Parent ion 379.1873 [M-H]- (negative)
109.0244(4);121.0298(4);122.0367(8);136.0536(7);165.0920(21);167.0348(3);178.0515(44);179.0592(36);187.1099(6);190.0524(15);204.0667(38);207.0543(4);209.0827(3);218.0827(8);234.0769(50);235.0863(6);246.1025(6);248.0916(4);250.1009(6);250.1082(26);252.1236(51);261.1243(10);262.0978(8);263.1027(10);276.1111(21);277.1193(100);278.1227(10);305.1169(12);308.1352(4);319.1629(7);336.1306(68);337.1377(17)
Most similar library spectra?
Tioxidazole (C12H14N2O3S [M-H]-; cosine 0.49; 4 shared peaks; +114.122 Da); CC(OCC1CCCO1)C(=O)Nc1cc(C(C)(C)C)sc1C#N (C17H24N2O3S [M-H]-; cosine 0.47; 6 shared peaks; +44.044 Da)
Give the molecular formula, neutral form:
C19H28N2O6
Proposed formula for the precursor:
C19H27N2O6-
For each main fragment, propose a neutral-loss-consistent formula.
336.1306 C16H20N2O6-; 277.1193 C14H17N2O4-; 252.1236 C13H18NO4-; 250.1082 C13H16NO4-; 234.0769 C12H12NO4-; 204.0667 C11H10NO3-; 178.0515 C9H8NO3-; 165.0920 C10H13O2-
Candidate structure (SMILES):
COc1cc(C(=O)N2CCOC(CN(C)CC(=O)O)C2)ccc1OC(C)C
Instrument:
Bruker timsTOF Pro 2
CE:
40 eV
CCS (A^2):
199.8
